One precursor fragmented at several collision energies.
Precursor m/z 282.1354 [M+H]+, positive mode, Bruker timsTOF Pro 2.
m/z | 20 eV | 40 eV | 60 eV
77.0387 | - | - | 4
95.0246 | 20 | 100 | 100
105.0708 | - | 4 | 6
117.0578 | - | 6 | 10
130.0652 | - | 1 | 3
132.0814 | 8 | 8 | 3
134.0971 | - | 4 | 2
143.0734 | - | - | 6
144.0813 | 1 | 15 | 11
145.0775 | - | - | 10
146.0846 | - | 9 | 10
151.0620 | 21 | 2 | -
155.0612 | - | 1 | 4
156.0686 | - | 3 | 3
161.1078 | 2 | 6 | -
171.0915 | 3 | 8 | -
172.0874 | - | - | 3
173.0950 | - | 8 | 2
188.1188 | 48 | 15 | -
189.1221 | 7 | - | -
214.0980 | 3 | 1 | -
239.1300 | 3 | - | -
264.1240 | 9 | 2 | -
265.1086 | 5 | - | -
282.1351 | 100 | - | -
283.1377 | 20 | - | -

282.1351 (C15H16N5O+) is most intense at low collision energy but is overtaken by 95.0246 (C4H3N2O+) at high collision energy.
Fragments: 188.1188 C11H14N3+; 95.0246 C4H3N2O+
Formula: C15H15N5O
Name: N-[1-(2,4-dimethylphenyl)-1H-pyrazol-4-yl]-1H-pyrazole-3-carboxamide
Smiles: Cc1cc(C)ccc1-n1cc(NC(=O)c2cc[nH]n2)cn1
